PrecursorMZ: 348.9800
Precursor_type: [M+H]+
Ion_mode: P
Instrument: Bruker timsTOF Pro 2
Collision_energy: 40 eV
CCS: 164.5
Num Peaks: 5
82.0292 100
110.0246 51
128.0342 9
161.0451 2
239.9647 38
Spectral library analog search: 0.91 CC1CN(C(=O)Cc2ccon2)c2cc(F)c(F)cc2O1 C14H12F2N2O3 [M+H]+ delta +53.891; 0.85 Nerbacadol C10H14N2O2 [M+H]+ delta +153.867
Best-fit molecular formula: C12H8BrF3N2O2
Top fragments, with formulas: 110.0246 C5H4NO2+, 82.0292 C4H4NO+
Which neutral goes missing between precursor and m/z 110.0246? C7H5BrF3N
Which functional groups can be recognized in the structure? amide; benzene ring; trifluoromethyl; aryl bromide
Any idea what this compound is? N-[2-bromo-5-(trifluoromethyl)phenyl]-2-(1,2-oxazol-3-yl)acetamide
Translate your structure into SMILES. Brc1ccc(C(F)(F)F)cc1NC(=O)Cc1ccon1
